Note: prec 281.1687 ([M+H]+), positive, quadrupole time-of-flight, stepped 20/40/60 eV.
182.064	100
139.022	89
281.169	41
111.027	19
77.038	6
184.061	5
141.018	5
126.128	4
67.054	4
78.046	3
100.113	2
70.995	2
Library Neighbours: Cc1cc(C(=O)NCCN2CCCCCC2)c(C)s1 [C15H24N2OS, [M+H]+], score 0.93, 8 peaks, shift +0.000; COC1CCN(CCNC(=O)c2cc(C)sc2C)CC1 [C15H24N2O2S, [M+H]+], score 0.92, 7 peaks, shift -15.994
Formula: C15H24N2OS
Fragments: 182.064 C9H12NOS+, 139.022 C7H7OS+, 126.128 C8H16N+, 111.027 C6H7S+, 77.038 C6H5+
Smiles: s1c(C)cc(C(=O)NCCN2CCCC(C)C2)c1C
Name: 2,5-dimethyl-N-[2-(3-methylpiperidin-1-yl)ethyl]thiophene-3-carboxamide
